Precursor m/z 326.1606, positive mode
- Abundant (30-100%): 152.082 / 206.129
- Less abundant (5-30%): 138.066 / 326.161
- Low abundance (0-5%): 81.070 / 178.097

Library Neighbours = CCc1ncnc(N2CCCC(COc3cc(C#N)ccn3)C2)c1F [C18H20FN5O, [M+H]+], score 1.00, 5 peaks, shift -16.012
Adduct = [M+H]+
Neutral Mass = 325.1539
Formula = C17H19N5O2
Precursor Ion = C17H20N5O2+
Smiles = COc1cc(N2CCCC(COc3cc(C#N)ccn3)C2)ncn1
Instrument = Orbitrap ID-X
Collision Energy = NCE 30%
